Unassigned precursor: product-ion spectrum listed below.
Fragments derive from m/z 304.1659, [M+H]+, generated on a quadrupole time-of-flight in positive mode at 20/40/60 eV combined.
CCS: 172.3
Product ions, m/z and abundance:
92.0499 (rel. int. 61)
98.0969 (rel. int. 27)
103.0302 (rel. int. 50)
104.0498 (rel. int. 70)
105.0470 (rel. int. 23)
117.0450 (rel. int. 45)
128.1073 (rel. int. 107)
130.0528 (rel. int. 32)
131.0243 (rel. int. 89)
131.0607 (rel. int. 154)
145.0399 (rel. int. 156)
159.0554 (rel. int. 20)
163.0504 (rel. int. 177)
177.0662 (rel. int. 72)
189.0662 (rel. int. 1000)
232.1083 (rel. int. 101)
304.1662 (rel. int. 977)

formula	C16H21N3O3
smiles	C1COC(C)(C)CN1Cc1cn2cccc(C(=O)OC)c2n1
